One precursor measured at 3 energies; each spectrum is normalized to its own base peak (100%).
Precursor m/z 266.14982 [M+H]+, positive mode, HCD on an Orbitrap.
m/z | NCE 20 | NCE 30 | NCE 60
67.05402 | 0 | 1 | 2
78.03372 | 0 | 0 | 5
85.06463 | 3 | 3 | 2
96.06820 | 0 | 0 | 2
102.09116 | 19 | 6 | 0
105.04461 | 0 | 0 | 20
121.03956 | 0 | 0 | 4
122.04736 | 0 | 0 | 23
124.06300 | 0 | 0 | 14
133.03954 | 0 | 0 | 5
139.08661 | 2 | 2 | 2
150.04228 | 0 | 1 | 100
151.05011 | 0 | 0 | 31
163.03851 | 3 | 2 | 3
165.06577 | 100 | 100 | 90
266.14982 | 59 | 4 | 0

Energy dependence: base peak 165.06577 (C8H9N2O2+) at low CE -> 150.04228 (C7H6N2O2+) at high CE.
Formula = C13H19N3O3
Name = 1-(6-methoxy-2-methylpyridin-3-yl)-3-[(oxolan-2-yl)methyl]urea
Smiles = COc1ccc(NC(=O)NCC2CCCO2)c(C)n1
